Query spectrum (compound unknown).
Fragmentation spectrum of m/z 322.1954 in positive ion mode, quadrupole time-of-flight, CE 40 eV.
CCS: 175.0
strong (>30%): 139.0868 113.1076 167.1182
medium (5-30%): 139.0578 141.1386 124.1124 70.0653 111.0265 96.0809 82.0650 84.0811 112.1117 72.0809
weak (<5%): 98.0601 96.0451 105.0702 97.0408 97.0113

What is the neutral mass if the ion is [M+H]+? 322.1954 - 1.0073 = 321.1881 Da.
Q: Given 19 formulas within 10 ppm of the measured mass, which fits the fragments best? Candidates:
C14H28FN3O2S -1.6 ppm, 97%
C17H27N3OS +2.0 ppm, 97%
C17H24FN3O2 +8.9 ppm, 87%
C14H23N7O2 -10.0 ppm, 86%
Rather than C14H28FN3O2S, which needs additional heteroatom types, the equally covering C17H27N3OS is selected (+2.0 ppm, RDBE 6).
Product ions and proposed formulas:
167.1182 C9H15N2O+, loss of C8H13NS
141.1386 C8H17N2+, loss of C9H11NOS
139.0868 C7H11N2O+, loss of C10H17NS
139.0578 C8H11S+, loss of C9H17N3O
124.1124 C8H14N+, loss of C9H14N2OS
113.1076 C6H13N2+, loss of C11H15NOS
70.0653 C4H8N+, loss of C13H20N2OS; pyrrolinium (proline/pyrrolidine immonium)
What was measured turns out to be O=C(NC(C)Cc1ccc(C)s1)N1CCC(N2CCCC2)C1, i.e. C17H27N3OS.
